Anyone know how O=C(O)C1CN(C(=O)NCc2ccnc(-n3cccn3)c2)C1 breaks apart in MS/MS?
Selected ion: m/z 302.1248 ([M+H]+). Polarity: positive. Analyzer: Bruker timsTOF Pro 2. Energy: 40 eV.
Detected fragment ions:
Tall, >30%	201.078 [C10H9N4O+]
Medium, 5-30%	117.058,130.066,131.061,131.073,133.040 [C7H5N2O+],158.072 [C9H8N3+],159.080
Short, <5%	102.055 [C4H8NO2+],146.073 [C8H8N3+],173.082 [C9H9N4+],174.067 [C9H8N3O+]
